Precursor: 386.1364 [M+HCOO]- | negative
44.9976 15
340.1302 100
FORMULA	C18H19N3O4
NAME	N-{2-[(2,3-dihydro-1,4-benzodioxin-6-ylcarbonyl)amino]ethyl}-6-methylpyridine-3-carboxamide
SMILES	O=C(NCCNC(=O)c1ccc2c(c1)OCCO2)c1ccc(C)nc1
INSTRUMENT	Orbitrap ID-X
COLLISION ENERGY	NCE 15%
